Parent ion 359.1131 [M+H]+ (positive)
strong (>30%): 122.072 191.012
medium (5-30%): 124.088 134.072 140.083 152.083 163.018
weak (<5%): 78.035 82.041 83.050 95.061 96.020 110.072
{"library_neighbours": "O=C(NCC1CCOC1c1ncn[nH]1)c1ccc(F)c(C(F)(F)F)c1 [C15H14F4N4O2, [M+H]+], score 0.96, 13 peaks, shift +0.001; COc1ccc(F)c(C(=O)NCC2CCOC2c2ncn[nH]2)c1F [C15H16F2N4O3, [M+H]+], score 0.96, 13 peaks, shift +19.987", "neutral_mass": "358.1053", "candidate_formulas": "C15H14F4N4O2 (+1.5 ppm), C12H24ClFN4OS2 (-1.6 ppm), C18H21F3S2 (+6.0 ppm), C9H20Cl2N8O3 (+6.4 ppm); 112 CHNOPSFCl formulas within 10 ppm", "formula": "C15H14F4N4O2", "smiles": "[nH]1ncnc1C1OCCC1CNC(=O)c1ccc(F)cc1C(F)(F)F", "instrument": "Bruker timsTOF Pro 2", "collision_energy": "40 eV", "ccs": "172.3"}
